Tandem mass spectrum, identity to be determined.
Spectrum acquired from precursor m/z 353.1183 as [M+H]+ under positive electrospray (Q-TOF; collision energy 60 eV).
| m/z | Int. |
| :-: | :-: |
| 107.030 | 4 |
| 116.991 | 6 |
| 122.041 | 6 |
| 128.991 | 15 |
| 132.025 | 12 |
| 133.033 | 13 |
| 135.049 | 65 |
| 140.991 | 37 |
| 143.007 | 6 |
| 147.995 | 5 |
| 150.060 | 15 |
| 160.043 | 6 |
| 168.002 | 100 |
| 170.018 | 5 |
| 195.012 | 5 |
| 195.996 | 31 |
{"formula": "C16H18ClFN4O2", "smiles": "CCCC1(NC(=O)c2cn(-c3cccc(Cl)c3F)nn2)CCOC1"}
